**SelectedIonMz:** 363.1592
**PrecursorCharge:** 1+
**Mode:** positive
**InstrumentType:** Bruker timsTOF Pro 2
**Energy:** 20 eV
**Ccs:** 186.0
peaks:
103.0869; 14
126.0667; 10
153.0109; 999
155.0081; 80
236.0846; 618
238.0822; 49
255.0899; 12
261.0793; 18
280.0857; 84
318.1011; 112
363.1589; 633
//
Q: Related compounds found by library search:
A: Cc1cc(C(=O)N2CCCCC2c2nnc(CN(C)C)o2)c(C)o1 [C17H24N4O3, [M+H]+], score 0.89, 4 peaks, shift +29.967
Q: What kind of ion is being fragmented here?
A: [M+H]+
Q: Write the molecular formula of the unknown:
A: C18H23ClN4O2
Q: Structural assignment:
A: Cc1ccc(C(=O)N2CCCCC2c2nnc(CN(C)C)o2)cc1Cl
